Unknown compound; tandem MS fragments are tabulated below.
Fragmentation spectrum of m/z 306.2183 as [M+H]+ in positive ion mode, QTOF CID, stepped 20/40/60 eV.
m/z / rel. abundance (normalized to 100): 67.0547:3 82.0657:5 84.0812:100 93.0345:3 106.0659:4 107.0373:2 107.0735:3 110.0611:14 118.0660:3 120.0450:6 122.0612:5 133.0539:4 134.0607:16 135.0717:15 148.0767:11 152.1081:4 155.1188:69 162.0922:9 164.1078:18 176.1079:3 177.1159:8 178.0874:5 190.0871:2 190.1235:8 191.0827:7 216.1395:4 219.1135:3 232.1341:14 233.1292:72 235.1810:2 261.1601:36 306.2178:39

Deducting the [M+H]+ adduct from the precursor gives 306.2183 - 1.0073 = 305.2110 Da.
Against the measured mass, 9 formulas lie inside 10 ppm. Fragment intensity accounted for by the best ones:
C17H27N3O2 +2.3 ppm, 96%
C12H28ClN7 +5.1 ppm, 72%
C10H24FN9O +7.3 ppm, 73%
C17H27N3O2 explains the most fragment signal, so it is taken as the formula (+2.3 ppm, 6 rings plus double bonds).
Interpretation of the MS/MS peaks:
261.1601 C15H21N2O2+, loss of dimethylamine or ethylamine (C2H7N)
233.1292 C13H17N2O2+, loss of C4H11N
232.1341 C14H18NO2+, loss of C3H10N2
164.1078 C10H14NO+, loss of C7H14N2O
155.1188 C8H15N2O+, loss of C9H13NO
148.0767 C9H10NO+, loss of C8H18N2O
134.0607 C8H8NO+, loss of C9H20N2O
110.0611 C6H8NO+, loss of C11H20N2O
84.0812 C5H10N+, loss of C12H18N2O2; tetrahydropyridinium (piperidine type)
With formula C17H27N3O2, the structure that explains the spectrum is O(CCC)c1cccc(NC2CCN(C(=O)NCC)CC2)c1.
